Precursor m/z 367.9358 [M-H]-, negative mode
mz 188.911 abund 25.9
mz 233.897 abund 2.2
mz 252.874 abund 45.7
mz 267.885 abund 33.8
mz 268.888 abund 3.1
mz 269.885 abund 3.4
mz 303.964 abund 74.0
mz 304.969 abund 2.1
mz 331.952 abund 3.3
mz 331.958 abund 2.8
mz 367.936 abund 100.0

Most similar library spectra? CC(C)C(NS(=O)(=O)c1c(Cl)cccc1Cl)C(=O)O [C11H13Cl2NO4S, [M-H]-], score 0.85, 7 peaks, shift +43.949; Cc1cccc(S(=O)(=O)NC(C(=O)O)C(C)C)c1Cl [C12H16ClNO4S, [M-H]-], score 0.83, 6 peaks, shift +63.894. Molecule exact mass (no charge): 368.9437. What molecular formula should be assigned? C11H13BrClNO4S. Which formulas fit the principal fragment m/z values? 303.964 C10H11BrNO3S-, 267.885 C6H4BrClNO2S-, 252.874 C6H3BrClO2S-, 188.911 C6H3BrCl-. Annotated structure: CC(C)C(NS(=O)(=O)c1cc(Br)ccc1Cl)C(=O)O. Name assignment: (2S)-2-(5-bromo-2-chlorobenzenesulfonamido)-3-methylbutanoic acid. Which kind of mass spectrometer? Bruker timsTOF Pro 2. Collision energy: 20 eV. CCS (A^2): 247.5.
